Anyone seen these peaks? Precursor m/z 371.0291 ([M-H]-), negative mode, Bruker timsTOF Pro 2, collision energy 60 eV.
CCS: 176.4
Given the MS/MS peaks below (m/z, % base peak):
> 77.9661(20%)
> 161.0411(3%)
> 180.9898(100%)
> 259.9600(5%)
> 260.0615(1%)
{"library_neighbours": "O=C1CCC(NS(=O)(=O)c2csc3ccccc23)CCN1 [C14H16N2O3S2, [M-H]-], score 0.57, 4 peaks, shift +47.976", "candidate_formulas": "C15H17ClN2O3S2 (-1.4 ppm), C12H9F5N2O6 (-4.6 ppm), C8H13F4N2O8P (+4.9 ppm), C20H14ClFO2S (-6.3 ppm); 200 CHNOPSFCl formulas within 10 ppm", "formula": "C15H17ClN2O3S2", "fragments": "259.9600 C9H7ClNO2S2-; 77.9661 NO2S-", "smiles": "Cc1sc2ccc(Cl)cc2c1S(=O)(=O)NC1CCCCNC1=O"}
